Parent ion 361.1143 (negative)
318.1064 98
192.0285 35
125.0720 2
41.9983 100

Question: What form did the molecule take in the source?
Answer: [M-H]-
Question: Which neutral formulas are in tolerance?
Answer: C17H19FN4O2S (+0.8 ppm), C13H22ClF3N2O4 (-1.2 ppm), C11H22Cl2F2N6O (+4.3 ppm); 49 CHNOPSFCl formulas within 5 ppm
Question: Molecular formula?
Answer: C17H19FN4O2S
Question: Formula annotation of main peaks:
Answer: 192.0285 C10H7FNS-; 41.9983 CNO-
Question: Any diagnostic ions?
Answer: 41.9983 = cyanate
Question: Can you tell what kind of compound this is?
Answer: Thiophene carboxylic acids and derivatives
Question: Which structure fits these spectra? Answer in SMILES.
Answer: NC(=O)Nc1cc(-c2cccc(F)c2)sc1C(=O)NC1CCCNC1
Question: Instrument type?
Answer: Orbitrap ID-X
Question: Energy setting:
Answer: NCE 20%
